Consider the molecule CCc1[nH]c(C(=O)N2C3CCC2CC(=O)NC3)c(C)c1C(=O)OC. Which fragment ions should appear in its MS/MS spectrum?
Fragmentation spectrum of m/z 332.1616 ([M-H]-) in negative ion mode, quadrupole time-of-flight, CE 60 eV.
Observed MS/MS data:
81.0330 0.04 = C5H5O-; 83.0242 0.04; 106.0660 0.54 = C7H8N-; 131.0621 0.31 = C8H7N2-; 134.0603 0.21 = C8H8NO-; 136.0768 0.20 = C8H10NO-; 148.0772 0.06 = C9H10NO-; 149.0715 0.07 = C8H9N2O-; 151.0639 0.37 = C8H9NO2-; 159.0564 0.08 = C9H7N2O-; 165.0797 0.33 = C9H11NO2-; 166.0872 1.00 = C9H12NO2-; 176.0585 0.04 = C9H8N2O2-; 191.0821 0.38 = C10H11N2O2-; 194.0827 0.04 = C10H12NO3-; 209.0931 0.13 = C10H13N2O3-
CCS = 183.0
